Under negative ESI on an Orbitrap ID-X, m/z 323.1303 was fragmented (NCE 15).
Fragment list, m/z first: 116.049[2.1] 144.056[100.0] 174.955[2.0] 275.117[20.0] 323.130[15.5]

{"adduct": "[M-H]-", "neutral_mass": "324.1386", "candidate_formulas": "C13H17F5N4 (+0.7 ppm), C17H21FO5 (+0.8 ppm), C10H21FN6O3S (-1.3 ppm), C18H17FN4O (-3.3 ppm), C12H21F5O4 (+4.9 ppm); 23 CHNOPSFCl formulas within 5 ppm", "formula": "C18H17FN4O", "precursor_ion": "C18H16FN4O-", "fragments": "144.056 C8H6N3-", "smiles": "Cc1cccc(C(=O)NCCn2cc(-c3ccccc3)nn2)c1F"}
